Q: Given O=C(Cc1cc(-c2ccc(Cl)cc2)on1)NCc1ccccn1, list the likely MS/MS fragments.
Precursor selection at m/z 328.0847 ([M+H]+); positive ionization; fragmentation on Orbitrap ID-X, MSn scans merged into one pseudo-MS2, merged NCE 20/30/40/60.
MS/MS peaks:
INTENSE, > 30 %: 65.0385, 109.0759 [C6H9N2+], 110.0599, 138.9944, 220.0160 [C11H7ClNO2+], 328.0847 [C17H15ClN3O2+]. MODERATE, 5–30 %: 68.0130 [C3H2NO+], 68.9969, 75.0228 [C6H3+], 92.0493 [C6H6N+], 102.0464, 125.0151 [C7H6Cl+], 129.0102, 131.0602 [C8H7N2+], 137.0151, 139.0057, 164.0260 [C9H7ClN+]. FAINT, ≤ 5 %: 89.0386, 129.0572 [C9H7N+], 310.0743 [C17H13ClN3O+].
